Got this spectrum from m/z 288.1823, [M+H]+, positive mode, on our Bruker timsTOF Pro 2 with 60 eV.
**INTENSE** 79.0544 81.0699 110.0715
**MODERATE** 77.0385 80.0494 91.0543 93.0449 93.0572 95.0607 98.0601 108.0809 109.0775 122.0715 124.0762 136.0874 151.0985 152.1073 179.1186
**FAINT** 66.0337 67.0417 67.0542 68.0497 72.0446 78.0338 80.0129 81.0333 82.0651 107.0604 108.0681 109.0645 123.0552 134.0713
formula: C15H21N5O
smiles: Cc1ccc(NCCNC(=O)C2(C#N)CCCCC2)nn1
name: 1-cyano-N-{2-[(6-methylpyridazin-3-yl)amino]ethyl}cyclohexane-1-carboxamide
